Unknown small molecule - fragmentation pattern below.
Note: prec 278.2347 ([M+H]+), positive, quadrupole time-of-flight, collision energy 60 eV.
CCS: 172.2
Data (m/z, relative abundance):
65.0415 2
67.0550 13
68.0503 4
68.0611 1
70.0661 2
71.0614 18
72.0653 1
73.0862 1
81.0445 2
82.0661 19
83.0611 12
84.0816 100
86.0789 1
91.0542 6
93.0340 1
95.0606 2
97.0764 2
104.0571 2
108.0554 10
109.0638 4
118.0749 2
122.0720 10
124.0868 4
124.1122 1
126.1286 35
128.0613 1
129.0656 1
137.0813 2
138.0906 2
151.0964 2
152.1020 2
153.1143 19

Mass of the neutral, [M+H]+ basis: 278.2347 - 1.0073 = 277.2274 Da
Only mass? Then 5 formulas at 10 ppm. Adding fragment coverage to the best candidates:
C12H28FN5O -1.3 ppm, 56%
C15H27N5 +2.8 ppm, 94%
C14H31NO4 +7.6 ppm, 1%
C12H31N5S -9.4 ppm, 56%
Best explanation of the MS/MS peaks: C15H27N5 (+2.8 ppm, RDBE 5).
MS2 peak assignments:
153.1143 C7H13N4+, loss of C8H15N
126.1286 C8H16N+, loss of C7H12N4
84.0816 C5H10N+, loss of C10H18N4; tetrahydropyridinium (piperidine type)
82.0661 C5H8N+, loss of C10H20N4
67.0550 C5H7+, loss of C10H21N5
Rough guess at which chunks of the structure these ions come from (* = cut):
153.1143 *N(C)c1ccnc(N(C)C)n1
126.1286 *C1CCN(C(C)C)CC1
82.0661 *C1CCN(*)CC1
Structure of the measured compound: N2,N2,N4-trimethyl-N4-[1-(propan-2-yl)piperidin-4-yl]pyrimidine-2,4-diamine, C15H27N5, CC(C)N1CCC(N(C)c2ccnc(N(C)C)n2)CC1.
